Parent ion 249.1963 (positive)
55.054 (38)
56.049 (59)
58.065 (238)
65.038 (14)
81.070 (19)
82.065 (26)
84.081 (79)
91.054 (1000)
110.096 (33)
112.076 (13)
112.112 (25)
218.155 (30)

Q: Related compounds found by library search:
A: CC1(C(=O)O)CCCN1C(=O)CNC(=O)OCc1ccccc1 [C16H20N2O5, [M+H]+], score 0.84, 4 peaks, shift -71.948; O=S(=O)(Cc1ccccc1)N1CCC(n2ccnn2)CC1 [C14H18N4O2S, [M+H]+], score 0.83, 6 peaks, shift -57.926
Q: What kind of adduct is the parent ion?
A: [M+H]+
Q: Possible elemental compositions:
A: C15H24N2O (+0.6 ppm), C12H25FN2O2 (-4.0 ppm)
Q: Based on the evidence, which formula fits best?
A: C15H24N2O
Q: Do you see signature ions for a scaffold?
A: 91.054 = benzyl/tropylium; 84.081 = tetrahydropyridinium (piperidine type)
Q: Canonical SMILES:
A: CNCCN1CCC(OCc2ccccc2)CC1
Q: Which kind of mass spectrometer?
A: Orbitrap ID-X
Q: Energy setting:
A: NCE 60
